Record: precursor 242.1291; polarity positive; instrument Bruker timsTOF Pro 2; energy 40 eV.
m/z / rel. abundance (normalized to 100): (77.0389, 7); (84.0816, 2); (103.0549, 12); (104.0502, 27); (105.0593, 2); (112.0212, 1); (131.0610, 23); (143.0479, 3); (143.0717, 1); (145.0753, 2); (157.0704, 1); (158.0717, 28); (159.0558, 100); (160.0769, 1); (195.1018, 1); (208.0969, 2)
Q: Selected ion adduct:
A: [M+H-NH3]+
Q: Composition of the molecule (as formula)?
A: C14H18N4O
Q: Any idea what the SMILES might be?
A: Cc1ccc2[nH]nc(C(=O)NC(CN)C3CC3)c2c1
